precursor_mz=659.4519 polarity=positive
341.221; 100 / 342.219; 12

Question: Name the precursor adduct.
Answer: [2M+Na]+
Question: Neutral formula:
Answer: C19H30N2O2
Question: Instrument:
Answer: Bruker timsTOF Pro 2
Question: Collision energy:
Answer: 20 eV
Question: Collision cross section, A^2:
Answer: 260.6
